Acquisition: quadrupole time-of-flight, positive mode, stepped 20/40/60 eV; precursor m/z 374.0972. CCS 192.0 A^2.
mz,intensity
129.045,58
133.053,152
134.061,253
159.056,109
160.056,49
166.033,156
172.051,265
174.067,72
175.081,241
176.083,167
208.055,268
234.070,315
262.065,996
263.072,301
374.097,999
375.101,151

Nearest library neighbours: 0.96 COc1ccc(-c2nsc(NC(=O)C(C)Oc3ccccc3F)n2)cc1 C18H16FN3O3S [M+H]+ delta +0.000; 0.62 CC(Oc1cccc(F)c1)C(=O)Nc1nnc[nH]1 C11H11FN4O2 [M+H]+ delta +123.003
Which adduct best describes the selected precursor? [M+H]+
Which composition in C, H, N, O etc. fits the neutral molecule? C18H16FN3O3S
Annotate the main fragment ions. 234.070 C11H12N3OS+
In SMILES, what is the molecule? COc1ccc(-c2nsc(NC(=O)C(C)Oc3ccc(F)cc3)n2)cc1
